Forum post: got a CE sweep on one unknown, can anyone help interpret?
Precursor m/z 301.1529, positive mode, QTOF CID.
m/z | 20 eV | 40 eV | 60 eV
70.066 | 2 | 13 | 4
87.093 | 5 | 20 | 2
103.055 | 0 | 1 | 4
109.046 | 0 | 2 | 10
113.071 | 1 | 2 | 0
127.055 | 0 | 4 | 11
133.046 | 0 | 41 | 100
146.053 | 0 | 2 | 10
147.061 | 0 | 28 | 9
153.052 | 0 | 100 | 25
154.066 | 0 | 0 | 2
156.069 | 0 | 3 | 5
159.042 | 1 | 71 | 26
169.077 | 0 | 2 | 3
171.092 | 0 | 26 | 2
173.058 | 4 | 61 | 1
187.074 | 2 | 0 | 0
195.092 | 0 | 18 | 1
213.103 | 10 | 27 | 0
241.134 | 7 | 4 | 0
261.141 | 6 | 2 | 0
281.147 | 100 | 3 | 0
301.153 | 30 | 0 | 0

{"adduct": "[M+H]+", "fragments": "281.147 C15H19F2N2O+; 213.103 C13H13N2O+; 195.092 C13H11N2+; 173.058 C9H8F3+; 159.042 C8H6F3+; 87.093 C4H11N2+; 70.066 C4H8N+", "formula": "C15H19F3N2O", "smiles": "CC(CC(=O)N1CCC(N)C1)c1ccccc1C(F)(F)F"}
